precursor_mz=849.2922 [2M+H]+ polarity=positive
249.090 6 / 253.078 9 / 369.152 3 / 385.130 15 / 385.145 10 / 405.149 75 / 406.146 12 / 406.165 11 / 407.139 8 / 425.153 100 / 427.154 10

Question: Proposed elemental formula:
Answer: C21H23F3N2O2S
Question: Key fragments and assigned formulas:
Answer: 253.078 C12H11F2N2O2+
Question: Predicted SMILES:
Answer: O=C(Nc1ccc(N2CCOCC2)cc1C(F)(F)F)c1cc2c(s1)CCCCC2
Question: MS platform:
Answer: Bruker timsTOF Pro 2
Question: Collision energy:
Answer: 60 eV
Question: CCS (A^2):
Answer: 276.6
